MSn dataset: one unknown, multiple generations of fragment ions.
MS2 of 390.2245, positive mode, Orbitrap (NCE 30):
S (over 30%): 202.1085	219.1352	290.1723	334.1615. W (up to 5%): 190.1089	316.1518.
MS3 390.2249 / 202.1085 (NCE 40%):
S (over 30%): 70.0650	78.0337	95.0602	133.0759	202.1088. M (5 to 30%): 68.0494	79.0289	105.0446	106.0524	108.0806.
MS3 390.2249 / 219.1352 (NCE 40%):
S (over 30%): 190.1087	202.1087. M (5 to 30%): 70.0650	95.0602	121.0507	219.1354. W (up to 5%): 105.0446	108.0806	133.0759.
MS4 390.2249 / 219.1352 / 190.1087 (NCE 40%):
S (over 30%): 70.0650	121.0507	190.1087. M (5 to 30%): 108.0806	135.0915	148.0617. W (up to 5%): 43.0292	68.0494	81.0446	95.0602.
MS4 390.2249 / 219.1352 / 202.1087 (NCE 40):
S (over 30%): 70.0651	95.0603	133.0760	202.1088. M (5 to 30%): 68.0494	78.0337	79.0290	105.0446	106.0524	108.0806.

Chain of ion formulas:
C18H28N7O3+, minus C8H16N2O3 gives C10H12N5+
C18H28N7O3+, minus C8H13NO3 gives C10H15N6+, minus CH3N gives C9H12N5+
C18H28N7O3+, minus C8H13NO3 gives C10H15N6+, minus H3N gives C10H12N5+
{"adduct": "[M+H]+", "formula": "C18H27N7O3", "smiles": "CC(NC(=O)OC(C)(C)C)C(=O)NCc1nnc2ccc(N3CCCC3)nn12"}
